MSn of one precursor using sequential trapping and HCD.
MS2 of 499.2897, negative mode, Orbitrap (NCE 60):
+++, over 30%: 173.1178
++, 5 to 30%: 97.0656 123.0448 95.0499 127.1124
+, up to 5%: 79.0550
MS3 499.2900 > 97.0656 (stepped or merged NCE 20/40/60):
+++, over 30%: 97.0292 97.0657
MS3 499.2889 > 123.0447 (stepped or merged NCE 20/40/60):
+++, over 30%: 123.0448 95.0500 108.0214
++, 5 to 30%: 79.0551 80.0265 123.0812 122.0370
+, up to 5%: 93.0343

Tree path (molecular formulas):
C26H43O9- -(C20H34O8)-> C6H9O-
C26H43O9- -(C19H36O7)-> C7H7O2-
Q: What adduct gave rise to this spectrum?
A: [M-H]-
Q: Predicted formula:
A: C26H44O9
Q: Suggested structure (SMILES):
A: CC(=CC(=O)OCCCCCCCCC(=O)O)CC1OCC(CC2OC2C(C)C(C)O)C(O)C1O
Q: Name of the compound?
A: Mupirocin
